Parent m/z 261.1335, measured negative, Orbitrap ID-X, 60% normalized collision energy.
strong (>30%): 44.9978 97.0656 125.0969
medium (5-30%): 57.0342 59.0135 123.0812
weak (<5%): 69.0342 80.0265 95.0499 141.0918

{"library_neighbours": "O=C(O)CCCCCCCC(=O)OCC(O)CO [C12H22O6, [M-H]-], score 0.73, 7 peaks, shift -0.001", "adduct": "[M+HCOO]-", "neutral_mass": "216.1362", "formula": "C11H20O4", "diagnostic_ions": "59.0135 = acetate or sugar cross-ring ion", "rdbe": "2", "name": "3-(1-hydroxyhexyl)-5-(hydroxymethyl)oxolan-2-one", "smiles": "CCCCCC(O)C1CC(CO)OC1=O"}
